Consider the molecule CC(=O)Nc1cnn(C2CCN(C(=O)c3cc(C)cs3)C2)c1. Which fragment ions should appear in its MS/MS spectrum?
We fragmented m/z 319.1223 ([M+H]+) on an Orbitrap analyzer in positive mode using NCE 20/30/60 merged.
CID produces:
strong (>30%): 125.0052 | medium (5-30%): 179.0927,194.0634,221.1034,319.1223 | weak (<5%): 97.0103,180.9840
